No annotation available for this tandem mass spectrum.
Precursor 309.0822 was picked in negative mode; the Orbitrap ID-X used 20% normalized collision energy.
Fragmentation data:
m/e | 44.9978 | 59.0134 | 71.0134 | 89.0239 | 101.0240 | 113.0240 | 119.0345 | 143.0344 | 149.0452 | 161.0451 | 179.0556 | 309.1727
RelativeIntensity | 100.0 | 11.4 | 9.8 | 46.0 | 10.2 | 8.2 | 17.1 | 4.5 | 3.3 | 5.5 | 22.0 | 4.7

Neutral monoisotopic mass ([M+HCOO]-): 309.0822 - 44.9982 = 264.0840 Da
Mass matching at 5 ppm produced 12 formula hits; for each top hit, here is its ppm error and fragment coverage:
C10H16O8 -2.0 ppm, 100%
C9H11F3N4O2 +2.2 ppm, 100%
C11H17FO4S +3.2 ppm, 100%
Rather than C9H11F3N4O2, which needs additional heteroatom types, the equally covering C10H16O8 is selected (-2.0 ppm, RDBE 3).
Fragment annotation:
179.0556 C6H11O6-, loss of C5H6O4
161.0451 C6H9O5-, loss of C5H8O5
119.0345 C4H7O4-, loss of C7H10O6
113.0240 C5H5O3-, loss of C6H12O7; hexuronic-acid or hexose ring fragment
101.0240 C4H5O3-, loss of C7H12O7
89.0239 C3H5O3-, loss of C8H12O7
71.0134 C3H3O2-, loss of C8H14O8
59.0134 C2H3O2-, loss of C9H14O8; acetate or sugar cross-ring ion
44.9978 CHO2-, loss of C10H16O8
Fragment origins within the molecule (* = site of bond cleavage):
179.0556 *OC1OC(CO)C(O)C(O)C1O
161.0451 *C1OC(CO)C(O)C(O)C1O
119.0345 *OC(CO)C(O)C(*)O
113.0240 *C(*)OC1COC(=O)C1
Thus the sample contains Kinsenoside (C10H16O8), drawn as C1(OC2OC(CO)C(O)C(O)C2O)COC(=O)C1.
Class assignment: Carbohydrates and carbohydrate conjugates
Organism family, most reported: Orchidaceae
